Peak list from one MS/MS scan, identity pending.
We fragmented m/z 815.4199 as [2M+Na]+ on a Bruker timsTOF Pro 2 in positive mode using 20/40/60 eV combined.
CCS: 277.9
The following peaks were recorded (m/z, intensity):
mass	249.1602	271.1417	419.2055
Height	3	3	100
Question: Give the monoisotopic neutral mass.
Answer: 396.2161
Question: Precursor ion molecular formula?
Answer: C44H56N8NaO6+
Question: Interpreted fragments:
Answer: 419.2055 C22H28N4NaO3+
Question: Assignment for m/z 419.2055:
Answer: C22H28N4NaO3+
Question: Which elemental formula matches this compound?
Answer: C22H28N4O3
Question: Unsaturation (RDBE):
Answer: 11
Question: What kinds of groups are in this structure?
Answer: amide, methoxy, tertiary amine, benzene ring, piperidine
Question: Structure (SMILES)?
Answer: COc1ccc(-c2noc(CCCC(=O)N3CCC(N4CC=CC4)CC3)n2)cc1
